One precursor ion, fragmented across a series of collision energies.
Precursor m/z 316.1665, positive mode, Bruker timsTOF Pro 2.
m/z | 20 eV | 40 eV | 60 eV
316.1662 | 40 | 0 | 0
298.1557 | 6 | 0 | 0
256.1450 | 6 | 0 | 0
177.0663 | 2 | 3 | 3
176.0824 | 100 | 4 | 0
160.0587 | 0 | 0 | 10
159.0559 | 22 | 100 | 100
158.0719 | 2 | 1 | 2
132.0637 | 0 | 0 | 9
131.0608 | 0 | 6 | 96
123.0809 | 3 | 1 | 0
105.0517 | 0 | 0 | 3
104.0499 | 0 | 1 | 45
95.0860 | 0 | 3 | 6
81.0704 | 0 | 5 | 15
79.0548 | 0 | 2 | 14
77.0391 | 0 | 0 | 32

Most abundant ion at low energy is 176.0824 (C9H10N3O+); at high energy it is 159.0559 (C9H7N2O+).
ADDUCT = [M+H]+
FRAGMENTS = 176.0824 C9H10N3O+, 159.0559 C9H7N2O+, 131.0608 C8H7N2+, 104.0499 C7H6N+, 81.0704 C6H9+, 79.0548 C6H7+, 77.0391 C6H5+
FORMULA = C17H21N3O3
SMILES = Cc1ccn2cc(C(=O)NC3(CC(=O)O)CCCCC3)nc2c1
NAME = 2-(1-{7-methylimidazo[1,2-a]pyridine-2-amido}cyclohexyl)acetic acid
